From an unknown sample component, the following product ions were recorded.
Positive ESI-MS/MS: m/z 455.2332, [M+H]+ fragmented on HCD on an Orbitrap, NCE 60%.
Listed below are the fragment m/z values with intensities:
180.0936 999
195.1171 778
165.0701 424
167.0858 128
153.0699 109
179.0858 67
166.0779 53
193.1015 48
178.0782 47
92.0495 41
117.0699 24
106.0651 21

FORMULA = C29H30N2O3
SMILES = Cc1ccc(C(NC(=O)Cc2ccc(OCc3c(C)noc3C)cc2)c2ccccc2)c(C)c1
